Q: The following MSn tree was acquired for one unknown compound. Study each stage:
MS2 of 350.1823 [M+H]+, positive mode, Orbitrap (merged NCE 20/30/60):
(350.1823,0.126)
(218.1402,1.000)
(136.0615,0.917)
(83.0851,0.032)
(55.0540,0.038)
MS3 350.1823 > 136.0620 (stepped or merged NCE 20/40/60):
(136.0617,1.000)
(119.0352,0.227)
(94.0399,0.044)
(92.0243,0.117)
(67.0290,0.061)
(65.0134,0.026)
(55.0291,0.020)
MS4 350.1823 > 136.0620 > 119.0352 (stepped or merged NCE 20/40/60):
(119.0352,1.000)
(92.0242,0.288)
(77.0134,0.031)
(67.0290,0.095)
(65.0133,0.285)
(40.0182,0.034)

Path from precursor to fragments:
C16H24N5O4+ -(C11H18O4)-> C5H6N5+ -(H3N)-> C5H3N4+
Question: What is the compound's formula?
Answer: C16H23N5O4
Question: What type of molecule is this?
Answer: Nucleosides, nucleotides, and analogues / Purine nucleosides
Question: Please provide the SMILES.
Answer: OCC1OC(n2cnc3c(NC4CCCCC4)ncnc32)C(O)C1O
Question: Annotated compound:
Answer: N6-Cyclohexyladenosine
